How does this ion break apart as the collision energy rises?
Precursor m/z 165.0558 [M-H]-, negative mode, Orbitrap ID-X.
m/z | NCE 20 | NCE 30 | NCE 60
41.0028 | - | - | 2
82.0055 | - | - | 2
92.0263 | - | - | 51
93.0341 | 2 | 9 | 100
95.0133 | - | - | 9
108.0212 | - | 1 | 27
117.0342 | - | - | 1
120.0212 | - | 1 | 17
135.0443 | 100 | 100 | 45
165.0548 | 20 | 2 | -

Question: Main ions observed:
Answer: 120.0212 C7H4O2-, 93.0341 C6H5O-, 92.0263 C6H4O-
Question: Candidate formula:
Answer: C9H10O3
Question: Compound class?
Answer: Organooxygen compounds
Question: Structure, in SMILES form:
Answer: O=C(CCO)c1ccc(O)cc1
Question: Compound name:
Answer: 3,4'-Dihydroxypropiophenone
